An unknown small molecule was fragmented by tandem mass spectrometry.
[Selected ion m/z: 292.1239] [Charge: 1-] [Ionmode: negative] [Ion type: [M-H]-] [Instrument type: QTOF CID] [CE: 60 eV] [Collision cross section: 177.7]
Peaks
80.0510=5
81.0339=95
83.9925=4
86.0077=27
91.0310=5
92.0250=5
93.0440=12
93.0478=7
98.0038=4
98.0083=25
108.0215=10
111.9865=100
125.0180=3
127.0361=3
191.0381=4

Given [M-H]-, one obtains M = 292.1239 + 1.0073 = 293.1312 Da.
Searched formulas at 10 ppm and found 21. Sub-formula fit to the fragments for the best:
C13H19N5OS +0.5 ppm, 99%
C10H20FN5O2S -3.4 ppm, 97%
C11H24N3O2PS -5.1 ppm, 97%
Equal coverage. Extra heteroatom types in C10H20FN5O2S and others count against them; C13H19N5OS stands (+0.5 ppm, RDBE 7).
Top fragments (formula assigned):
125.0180 C5H5N2S-, loss of C8H13N3O
108.0215 C4H2N3O-, loss of C9H16N2S
98.0083 C4H4NS-, loss of C9H14N4O
92.0250 C4H2N3-, loss of C9H16N2OS
86.0077 C3H4NS-, loss of C10H14N4O
83.9925 C3H2NS-, loss of C10H16N4O
Fragment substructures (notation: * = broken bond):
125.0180 *NCc1cnc(C)s1
108.0215 *C(=O)Nc1cnn(*)c1
98.0083 *c1cnc(C)s1
86.0077 *c1cnc(*)s1
Conclusion: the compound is Cc1ncc(CNC(=O)Nc2cnn(C(C)(C)C)c2)s1, formula C13H19N5OS.
